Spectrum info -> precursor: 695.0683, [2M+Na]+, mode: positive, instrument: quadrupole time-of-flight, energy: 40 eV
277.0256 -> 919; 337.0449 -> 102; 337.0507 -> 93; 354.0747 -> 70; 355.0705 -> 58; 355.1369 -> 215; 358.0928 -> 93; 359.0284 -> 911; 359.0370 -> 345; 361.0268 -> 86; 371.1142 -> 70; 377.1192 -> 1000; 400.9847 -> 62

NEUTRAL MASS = 336.0392
FORMULA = C12H11F3N2O4S
